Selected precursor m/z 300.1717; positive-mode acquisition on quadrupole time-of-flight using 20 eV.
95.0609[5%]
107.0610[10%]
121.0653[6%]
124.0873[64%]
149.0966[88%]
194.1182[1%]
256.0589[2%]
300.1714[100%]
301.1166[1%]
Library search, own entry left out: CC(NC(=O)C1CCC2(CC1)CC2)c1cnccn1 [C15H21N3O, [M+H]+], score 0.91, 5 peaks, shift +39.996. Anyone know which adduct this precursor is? [M+H]+. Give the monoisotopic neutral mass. 299.1634. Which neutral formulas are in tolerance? C16H26ClNO2 (-2.6 ppm), C17H21N3O2 (+3.5 ppm), C13H27ClFNO3 (-6.4 ppm); 22 CHNOPSFCl formulas within 10 ppm. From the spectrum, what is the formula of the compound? C17H21N3O2. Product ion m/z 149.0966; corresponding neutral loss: C7H9N3O. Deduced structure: CCC(C(=O)N1CCc2[nH]ncc2C1)c1ccc(OC)cc1.
